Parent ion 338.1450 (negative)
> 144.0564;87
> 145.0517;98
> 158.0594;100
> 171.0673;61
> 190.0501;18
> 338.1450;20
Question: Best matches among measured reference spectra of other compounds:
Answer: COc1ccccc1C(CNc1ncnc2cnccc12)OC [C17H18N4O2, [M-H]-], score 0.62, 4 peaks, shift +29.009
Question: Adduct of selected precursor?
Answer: [M-H]-
Question: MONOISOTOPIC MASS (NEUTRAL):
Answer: 339.1518
Question: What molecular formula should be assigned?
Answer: C18H21N5S
Question: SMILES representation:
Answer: c1csc(C2CCN(CCNc3ncnc4cnccc34)CC2)c1
Question: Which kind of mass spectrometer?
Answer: Orbitrap ID-X
Question: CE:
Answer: NCE 60%
